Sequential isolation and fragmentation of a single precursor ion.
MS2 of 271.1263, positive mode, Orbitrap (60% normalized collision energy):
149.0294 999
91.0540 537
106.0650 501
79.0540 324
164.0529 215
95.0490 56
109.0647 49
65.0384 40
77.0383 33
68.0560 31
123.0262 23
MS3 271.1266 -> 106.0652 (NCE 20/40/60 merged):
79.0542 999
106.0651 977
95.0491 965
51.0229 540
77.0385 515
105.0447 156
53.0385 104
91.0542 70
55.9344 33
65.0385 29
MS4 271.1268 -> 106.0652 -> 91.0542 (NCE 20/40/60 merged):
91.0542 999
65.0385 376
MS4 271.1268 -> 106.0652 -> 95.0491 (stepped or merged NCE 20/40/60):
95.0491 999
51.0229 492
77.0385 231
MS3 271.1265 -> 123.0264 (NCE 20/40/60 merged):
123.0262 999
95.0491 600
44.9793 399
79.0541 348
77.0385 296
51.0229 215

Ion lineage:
C16H19N2S+ -(C9H11NS)-> C7H8N+ -(HN)-> C7H7+
Q: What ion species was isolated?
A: [M+H]+
Q: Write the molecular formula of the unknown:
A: C16H18N2S
Q: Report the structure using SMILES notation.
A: CSC(=Nc1ccc(C)cc1)Nc1ccc(C)cc1
